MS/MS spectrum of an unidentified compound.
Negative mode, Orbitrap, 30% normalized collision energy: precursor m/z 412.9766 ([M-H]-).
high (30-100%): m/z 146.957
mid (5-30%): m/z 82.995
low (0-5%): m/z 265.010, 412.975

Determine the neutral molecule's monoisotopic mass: 413.9836. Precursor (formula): C15H13N2O4S4-. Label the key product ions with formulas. 82.995 C4H3S-. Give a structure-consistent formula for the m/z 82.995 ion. C4H3S-. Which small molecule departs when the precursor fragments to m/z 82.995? C11H10N2O4S3. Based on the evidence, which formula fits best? C15H14N2O4S4. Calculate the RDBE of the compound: 10. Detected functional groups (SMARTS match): aniline nitrogen, sulfonamide, benzene ring, thiophene. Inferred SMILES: c1(C)cccc(NS(=O)(=O)c2cccs2)c1NS(=O)(=O)c1cccs1. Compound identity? N-{2-methyl-6-[(2-thienylsulfonyl)amino]phenyl}-2-thiophenesulfonamide.
